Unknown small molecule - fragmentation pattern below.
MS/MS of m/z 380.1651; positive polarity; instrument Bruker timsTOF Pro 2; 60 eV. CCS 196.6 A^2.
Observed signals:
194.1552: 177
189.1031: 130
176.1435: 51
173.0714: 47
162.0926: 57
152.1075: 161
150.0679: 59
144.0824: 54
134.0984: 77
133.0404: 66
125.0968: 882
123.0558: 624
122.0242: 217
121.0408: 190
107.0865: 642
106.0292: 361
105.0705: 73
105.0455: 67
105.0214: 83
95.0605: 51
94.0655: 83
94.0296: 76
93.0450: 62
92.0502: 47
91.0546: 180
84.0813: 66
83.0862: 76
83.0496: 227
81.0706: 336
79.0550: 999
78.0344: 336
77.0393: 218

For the [M+H]+ case the neutral comes to 380.1651 - 1.0073 = 379.1578 Da.
formula_candidates=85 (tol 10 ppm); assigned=C18H25N3O4S; error=+3.3 ppm; rdbe=8
Can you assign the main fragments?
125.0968 C8H13O+, loss of C10H13N3O3S
107.0865 C8H11+, loss of C10H15N3O4S
106.0292 C6H4NO+, loss of C12H22N2O3S
81.0706 C6H9+, loss of C12H17N3O4S
79.0550 C6H7+, loss of C12H19N3O4S
Structural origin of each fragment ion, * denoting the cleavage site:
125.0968 *CC1(O*)CC2CCC1C2
107.0865 *CC1(*)CC2CCC1C2
106.0292 *C(=O)c1ccc(*)nc1
81.0706 *CC1CCC(*)C1
With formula C18H25N3O4S, the structure that explains the spectrum is CC1(C)CN(C(=O)c2ccc(S(N)(=O)=O)nc2)CC2(CC3CCC2C3)O1.
The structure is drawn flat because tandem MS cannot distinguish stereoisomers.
